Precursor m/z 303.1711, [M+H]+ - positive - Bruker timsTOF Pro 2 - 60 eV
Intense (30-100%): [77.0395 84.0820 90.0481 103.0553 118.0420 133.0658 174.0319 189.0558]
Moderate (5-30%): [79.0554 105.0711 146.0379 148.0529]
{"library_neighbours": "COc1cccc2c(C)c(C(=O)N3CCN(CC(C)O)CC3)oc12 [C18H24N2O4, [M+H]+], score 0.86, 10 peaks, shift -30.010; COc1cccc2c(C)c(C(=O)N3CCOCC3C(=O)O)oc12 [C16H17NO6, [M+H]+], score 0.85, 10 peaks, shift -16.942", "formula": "C17H22N2O3", "fragments": "189.0558 C11H9O3+; 133.0658 C9H9O+; 118.0420 C8H6O+; 103.0553 C8H7+; 84.0820 C5H10N+", "diagnostic_ions": "84.0820 = tetrahydropyridinium (piperidine type); 77.0395 = phenyl", "smiles": "COc1cccc2c(C)c(C(=O)N(C)C3CCNCC3)oc12"}
